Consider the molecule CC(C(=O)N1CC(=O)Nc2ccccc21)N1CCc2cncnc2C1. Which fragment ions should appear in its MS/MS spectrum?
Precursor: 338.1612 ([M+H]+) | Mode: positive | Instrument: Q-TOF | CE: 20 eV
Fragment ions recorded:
below 5%: 190.0985 [C10H12N3O+]. 5-30%: 134.0721 [C7H8N3+]; 338.1618 [C18H20N5O2+]. above 30% of base peak: 135.0796; 162.1033 [C9H12N3+].
Ion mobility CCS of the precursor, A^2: 180.4
